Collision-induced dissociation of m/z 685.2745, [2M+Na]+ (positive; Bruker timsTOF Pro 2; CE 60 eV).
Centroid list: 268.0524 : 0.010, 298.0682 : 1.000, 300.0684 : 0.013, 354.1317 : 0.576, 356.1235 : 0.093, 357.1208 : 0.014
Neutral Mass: 331.1420
Formula: C18H21NO5
Rdbe: 9
Smiles: c1cccc2c(=O)oc(C(=O)N(CC(=O)OCC)C(C)(C)C)cc12
